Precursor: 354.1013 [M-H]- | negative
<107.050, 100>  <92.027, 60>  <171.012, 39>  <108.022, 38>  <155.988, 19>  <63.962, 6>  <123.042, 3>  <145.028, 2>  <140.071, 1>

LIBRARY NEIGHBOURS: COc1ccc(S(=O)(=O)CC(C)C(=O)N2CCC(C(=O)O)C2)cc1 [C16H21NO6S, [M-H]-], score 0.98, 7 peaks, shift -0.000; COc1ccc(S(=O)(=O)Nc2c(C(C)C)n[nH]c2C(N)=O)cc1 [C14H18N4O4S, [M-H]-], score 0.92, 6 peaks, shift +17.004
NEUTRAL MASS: 355.1090
FORMULA: C16H21NO6S
RDBE: 7
SMILES: COc1ccc(S(=O)(=O)CC(C)C(=O)N2CCCC2C(=O)O)cc1
NAME: (2R)-1-[3-(4-methoxybenzenesulfonyl)-2-methylpropanoyl]pyrrolidine-2-carboxylic acid
INSTRUMENT: Bruker timsTOF Pro 2
COLLISION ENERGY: 60 eV
CCS: 174.5
